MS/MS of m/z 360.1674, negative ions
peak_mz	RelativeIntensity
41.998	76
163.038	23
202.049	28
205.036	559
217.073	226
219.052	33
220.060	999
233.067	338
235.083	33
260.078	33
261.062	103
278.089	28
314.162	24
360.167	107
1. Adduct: [M-H]-
2. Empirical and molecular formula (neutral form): C17H23N5O4
3. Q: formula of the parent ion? C17H22N5O4-
4. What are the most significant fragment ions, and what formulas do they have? 233.067 C10H9N4O3-, 220.060 C9H8N4O3-, 205.036 C8H5N4O3-
5. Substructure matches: amide, pyrimidine
6. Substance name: N-cyclohexyl-3-(7-hydroxy-1,3-dimethyl-2,4-dioxo-1,2,3,4-tetrahydropteridin-6-yl)propanamide
7. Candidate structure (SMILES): Cn1c(=O)c2nc(CCC(=O)NC3CCCCC3)c(=O)[nH]c2n(C)c1=O
8. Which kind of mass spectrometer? Orbitrap ID-X
9. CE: NCE 60%
